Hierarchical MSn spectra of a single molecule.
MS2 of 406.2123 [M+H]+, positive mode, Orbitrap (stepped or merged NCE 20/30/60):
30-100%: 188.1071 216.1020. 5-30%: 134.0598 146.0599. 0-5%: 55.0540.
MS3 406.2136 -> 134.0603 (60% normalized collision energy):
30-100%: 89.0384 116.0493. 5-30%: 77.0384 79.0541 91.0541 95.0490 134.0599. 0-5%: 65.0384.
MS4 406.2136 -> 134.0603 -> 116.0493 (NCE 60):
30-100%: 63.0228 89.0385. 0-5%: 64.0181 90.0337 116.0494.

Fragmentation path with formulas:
C24H28N3O3+ -(C16H20N2O2)-> C8H8NO+ -(H2O)-> C8H6N+
Suggest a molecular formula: C24H27N3O3. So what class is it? Carboxylic acids and derivatives. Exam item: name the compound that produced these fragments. EiM08-27874. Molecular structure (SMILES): O=C1c2ccccc2CN1C(C(=O)NCCc1c[nH]c2ccc(OC)cc12)C(C)C.
